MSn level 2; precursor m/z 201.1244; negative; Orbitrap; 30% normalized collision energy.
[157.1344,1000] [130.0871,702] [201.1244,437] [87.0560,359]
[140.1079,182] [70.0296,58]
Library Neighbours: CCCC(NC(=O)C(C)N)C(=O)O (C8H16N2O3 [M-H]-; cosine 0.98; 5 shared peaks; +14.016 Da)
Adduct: [M-H]-
Neutral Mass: 202.1317
Formula: C9H18N2O3
Neutral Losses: CO2 (carbon dioxide) to 157.1344
Class: Organic acids and derivatives > Carboxylic acids and derivatives > Amino acids, peptides, and analogues
Np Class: Amino acids and Peptides; Small peptides; Dipeptides
Smiles: CC(C)CC(NC(=O)C(C)N)C(=O)O
Name: l-alanyl-l-leucine
